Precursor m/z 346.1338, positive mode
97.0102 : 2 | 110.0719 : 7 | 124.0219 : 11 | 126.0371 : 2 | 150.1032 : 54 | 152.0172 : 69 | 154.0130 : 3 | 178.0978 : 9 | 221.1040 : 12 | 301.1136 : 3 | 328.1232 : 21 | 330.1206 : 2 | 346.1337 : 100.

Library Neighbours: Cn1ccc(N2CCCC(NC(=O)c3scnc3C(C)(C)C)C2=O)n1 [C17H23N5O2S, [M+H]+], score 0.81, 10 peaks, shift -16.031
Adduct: [M+H]+
Candidate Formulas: C16H19N5O2S (+1.7 ppm), C21H16FN3O (-3.5 ppm), C13H21Cl2N7 (+8.6 ppm); 67 CHNOPSFCl formulas within 10 ppm
Formula: C16H19N5O2S
Fragments: 328.1232 C16H18N5OS+, 221.1040 C10H13N4O2+, 178.0978 C9H12N3O+, 152.0172 C7H6NOS+, 150.1032 C8H12N3+, 124.0219 C6H6NS+, 110.0719 C5H8N3+
Neutral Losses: H2O (water) to 328.1232
Name: 4-cyclopropyl-N-[1-(1-methyl-1H-pyrazol-3-yl)-2-oxopiperidin-3-yl]-1,3-thiazole-5-carboxamide
Smiles: Cn1ccc(N2CCCC(NC(=O)c3scnc3C3CC3)C2=O)n1
Instrument: Bruker timsTOF Pro 2
Collision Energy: 20 eV
Ccs: 182.6
